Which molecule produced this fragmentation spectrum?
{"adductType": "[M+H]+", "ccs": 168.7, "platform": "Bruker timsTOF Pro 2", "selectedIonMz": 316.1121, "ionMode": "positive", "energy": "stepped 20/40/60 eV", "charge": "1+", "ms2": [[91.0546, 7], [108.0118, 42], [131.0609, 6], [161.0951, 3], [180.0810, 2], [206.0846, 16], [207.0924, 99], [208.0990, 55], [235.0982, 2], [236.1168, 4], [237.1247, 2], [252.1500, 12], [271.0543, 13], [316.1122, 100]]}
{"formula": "C16H17N3O2S", "name": "2-benzyl-N,N-dimethyl-1H-1,3-benzodiazole-1-sulfonamide", "smiles": "c1ccccc1Cc1nc2ccccc2n1S(=O)(=O)N(C)C"}
